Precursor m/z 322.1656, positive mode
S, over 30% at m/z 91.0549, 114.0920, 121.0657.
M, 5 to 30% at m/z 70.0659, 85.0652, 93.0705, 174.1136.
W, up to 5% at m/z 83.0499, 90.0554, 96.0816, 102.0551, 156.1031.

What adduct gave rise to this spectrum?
[M+H]+
Determine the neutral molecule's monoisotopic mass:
321.1576
Assigned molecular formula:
C17H23NO5
Major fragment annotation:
174.1136 C8H16NO3+; 121.0657 C8H9O+; 114.0920 C6H12NO+; 96.0816 C6H10N+; 93.0705 C7H9+; 91.0549 C7H7+; 85.0652 C5H9O+; 70.0659 C4H8N+
Telltale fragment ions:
91.0549 = benzyl/tropylium
Structure, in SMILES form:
COc1ccccc1CC(=O)N(CCC(=O)O)CC1CCCO1
What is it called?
3-[2-(2-methoxyphenyl)-N-[(oxolan-2-yl)methyl]acetamido]propanoic acid
Instrument:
Bruker timsTOF Pro 2
Collision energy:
40 eV
CCS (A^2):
173.2
